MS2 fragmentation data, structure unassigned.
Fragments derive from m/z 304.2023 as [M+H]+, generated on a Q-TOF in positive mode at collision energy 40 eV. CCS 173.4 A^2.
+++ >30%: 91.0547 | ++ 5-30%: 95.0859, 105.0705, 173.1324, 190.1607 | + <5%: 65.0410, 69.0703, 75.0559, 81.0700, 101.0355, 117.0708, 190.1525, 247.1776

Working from [M+H]+: M = 304.2023 - 1.0073 = 303.1950 Da.
Taking C17H25N3O2 from the 11 candidates at 10 ppm (+1.1 ppm error, RDBE 7).
Fragments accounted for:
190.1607 C13H20N+, loss of C4H6N2O2
173.1324 C13H17+, loss of C4H9N3O2
117.0708 C9H9+, loss of C8H17N3O2
105.0705 C8H9+, loss of C9H17N3O2
95.0859 C7H11+, loss of C10H15N3O2
91.0547 C7H7+, loss of C10H19N3O2; benzyl/tropylium
81.0700 C6H9+, loss of C11H17N3O2
Q: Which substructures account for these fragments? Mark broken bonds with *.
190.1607 *NCC1(Cc2ccccc2)CCCC1
173.1324 *CC1(Cc2ccccc2)CCCC1
95.0859 *CC1(C*)CCCC1
91.0547 *Cc1ccccc1
ID: CNC(=O)NCC(=O)NCC1(Cc2ccccc2)CCCC1  FORMULA: C17H25N3O2
